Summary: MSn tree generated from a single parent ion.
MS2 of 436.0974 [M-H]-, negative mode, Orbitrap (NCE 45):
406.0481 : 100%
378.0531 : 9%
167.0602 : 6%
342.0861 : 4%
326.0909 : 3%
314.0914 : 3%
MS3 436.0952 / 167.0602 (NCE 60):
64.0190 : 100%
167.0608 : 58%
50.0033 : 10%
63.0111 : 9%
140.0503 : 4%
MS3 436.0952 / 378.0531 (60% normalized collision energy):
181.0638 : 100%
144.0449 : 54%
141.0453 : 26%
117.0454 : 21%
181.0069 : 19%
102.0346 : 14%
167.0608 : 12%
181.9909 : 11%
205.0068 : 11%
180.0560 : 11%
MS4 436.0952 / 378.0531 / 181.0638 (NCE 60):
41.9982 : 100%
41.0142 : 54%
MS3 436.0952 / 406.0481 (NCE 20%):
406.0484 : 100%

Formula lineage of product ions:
C22H18N3O5S-, minus C2H6 gives C20H12N3O5S-
formula: C22H19N3O5S
smiles: COc1cc(NC2=NS(=O)(=O)c3ccccc32)c(OC)cc1NC(=O)c1ccccc1
